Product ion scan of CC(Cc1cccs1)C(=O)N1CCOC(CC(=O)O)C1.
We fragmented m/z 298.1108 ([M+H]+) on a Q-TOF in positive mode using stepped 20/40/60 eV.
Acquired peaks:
       mz        RA Annotation
  85.0291         2   C4H5O2+
  86.0608         9   C4H8NO+
  91.0549         3
  97.0113       100    C5H5S+
 125.0425        62    C7H9S+
 128.0712        22 C6H10NO2+
 146.0816        34 C6H12NO3+
 153.0373         4   C8H9OS+
 298.1115        10 C14H20NO4S+
